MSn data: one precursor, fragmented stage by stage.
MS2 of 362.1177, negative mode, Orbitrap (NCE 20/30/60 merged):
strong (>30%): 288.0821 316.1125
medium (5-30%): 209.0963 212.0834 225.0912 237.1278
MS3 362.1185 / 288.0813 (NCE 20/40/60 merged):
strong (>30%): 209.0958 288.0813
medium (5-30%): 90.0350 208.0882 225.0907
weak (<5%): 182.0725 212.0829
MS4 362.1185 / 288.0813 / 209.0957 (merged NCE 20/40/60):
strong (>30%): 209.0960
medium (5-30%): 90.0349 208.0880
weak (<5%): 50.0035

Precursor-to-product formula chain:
C17H20N3O4S-, minus C3H6O2 gives C14H14N3O2S-, minus CH3O2S gives C13H11N3-
Q: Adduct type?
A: [M+HCOO]-
Q: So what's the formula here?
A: C16H19N3O2S
Q: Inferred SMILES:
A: Cc1nc(Nc2ccc(S(C)(=O)=O)cc2)cc(C2CCC2)n1
